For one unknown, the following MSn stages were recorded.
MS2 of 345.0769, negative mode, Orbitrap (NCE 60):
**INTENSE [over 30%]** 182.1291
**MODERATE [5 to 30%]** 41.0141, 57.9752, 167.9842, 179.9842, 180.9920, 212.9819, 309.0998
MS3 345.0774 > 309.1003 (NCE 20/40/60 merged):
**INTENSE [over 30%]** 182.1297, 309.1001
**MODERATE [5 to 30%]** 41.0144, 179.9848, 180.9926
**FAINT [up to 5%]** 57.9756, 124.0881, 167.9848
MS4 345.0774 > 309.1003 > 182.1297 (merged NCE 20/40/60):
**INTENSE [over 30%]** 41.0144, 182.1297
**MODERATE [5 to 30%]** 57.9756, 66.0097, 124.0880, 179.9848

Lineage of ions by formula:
C11H17ClF3N4OS- -(ClH)-> C11H16F3N4OS-
Ion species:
[M+Cl]-
Anyone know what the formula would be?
C11H17F3N4OS
Report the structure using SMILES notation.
n1c(C(F)(F)F)nsc1NCCN1CCOC(C)(C)C1
